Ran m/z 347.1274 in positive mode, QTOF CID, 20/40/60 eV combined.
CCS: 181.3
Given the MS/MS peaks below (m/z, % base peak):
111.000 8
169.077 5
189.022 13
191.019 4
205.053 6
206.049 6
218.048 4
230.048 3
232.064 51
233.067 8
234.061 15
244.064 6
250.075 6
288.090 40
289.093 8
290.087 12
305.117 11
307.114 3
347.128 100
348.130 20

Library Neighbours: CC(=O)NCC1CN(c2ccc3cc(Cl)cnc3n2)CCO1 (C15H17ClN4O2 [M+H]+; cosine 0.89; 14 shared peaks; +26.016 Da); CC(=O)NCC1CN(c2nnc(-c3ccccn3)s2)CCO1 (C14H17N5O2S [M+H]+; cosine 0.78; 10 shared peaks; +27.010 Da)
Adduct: [M+H]+
Formula: C17H19ClN4O2
Fragments: 288.090 C15H15ClN3O+, 232.064 C12H11ClN3+, 189.022 C10H6ClN2+
Smiles: CC(=O)NCC1CN(c2ccc(-c3ccccc3Cl)nn2)CCO1
Name: N-({4-[6-(2-chlorophenyl)pyridazin-3-yl]morpholin-2-yl}methyl)acetamide
